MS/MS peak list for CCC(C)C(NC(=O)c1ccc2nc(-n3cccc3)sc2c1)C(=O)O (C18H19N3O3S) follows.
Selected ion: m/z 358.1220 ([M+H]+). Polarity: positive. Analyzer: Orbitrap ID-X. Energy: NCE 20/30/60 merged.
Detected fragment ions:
Mass | abundance
:-: | :-:
86.0961 | 3
155.0598 | 17
172.0211 | 12
198.0241 | 4
199.0320 | 52
200.0397 | 9
203.0269 | 3
217.0425 | 3
227.0270 | 100
244.0534 | 2
312.1165 | 5
358.1214 | 12
